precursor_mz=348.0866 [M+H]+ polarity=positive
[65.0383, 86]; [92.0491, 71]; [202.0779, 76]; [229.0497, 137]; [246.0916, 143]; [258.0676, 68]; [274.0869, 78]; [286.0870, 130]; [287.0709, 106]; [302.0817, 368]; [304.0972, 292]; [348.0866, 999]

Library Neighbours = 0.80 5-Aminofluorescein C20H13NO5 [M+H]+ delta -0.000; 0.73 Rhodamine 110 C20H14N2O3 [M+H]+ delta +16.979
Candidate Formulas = C20H13NO5 (-0.1 ppm), C10H19F2N3O4S2 (+2.4 ppm), C10H19FNO9P (+3.4 ppm), C13H15F6NOS (+4.2 ppm), C13H11ClFN9 (-4.8 ppm); 49 CHNOPSFCl formulas within 5 ppm
Formula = C20H13NO5
Fragments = 304.0972 C19H14NO3+; 302.0817 C19H12NO3+; 287.0709 C19H11O3+; 286.0870 C19H12NO2+; 274.0869 C18H12NO2+; 229.0497 C13H9O4+; 92.0491 C6H6N+; 65.0383 C5H5+
Neutral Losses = CO2 (carbon dioxide) to 304.0972; CH2O2 (formic acid (or H2O + CO)) to 302.0817
Rdbe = 15
Name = 6-Aminofluorescein
Smiles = Nc1ccc2c(c1)C1(OC2=O)c2ccc(O)cc2Oc2cc(O)ccc21
Instrument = Orbitrap ID-X
Collision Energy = merged NCE 20/60/75
